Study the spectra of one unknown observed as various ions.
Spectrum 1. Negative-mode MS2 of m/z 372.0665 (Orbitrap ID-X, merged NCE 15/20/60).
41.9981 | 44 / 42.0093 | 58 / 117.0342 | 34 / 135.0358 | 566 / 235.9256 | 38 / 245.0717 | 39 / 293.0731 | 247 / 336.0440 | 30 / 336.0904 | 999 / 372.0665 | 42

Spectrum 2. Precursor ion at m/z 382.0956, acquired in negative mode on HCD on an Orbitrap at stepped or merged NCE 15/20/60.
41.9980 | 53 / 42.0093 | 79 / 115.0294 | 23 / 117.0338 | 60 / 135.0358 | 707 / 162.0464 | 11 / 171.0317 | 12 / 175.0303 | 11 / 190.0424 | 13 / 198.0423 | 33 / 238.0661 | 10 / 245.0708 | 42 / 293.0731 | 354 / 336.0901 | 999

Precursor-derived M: 337.0971 from 372.0665 as [M+Cl]-; 337.0974 from 382.0956 as [M+HCOO]-.
Proposed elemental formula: C17H12FN5O2. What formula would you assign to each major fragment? from the [M+HCOO]- precursor, 336.0901 C17H11FN5O2-, 198.0423 C9H4N5O-, 41.9980 CNO-. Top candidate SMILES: O=C(NCc1nnnn1-c1ccc(F)cc1)c1cc2ccccc2o1.
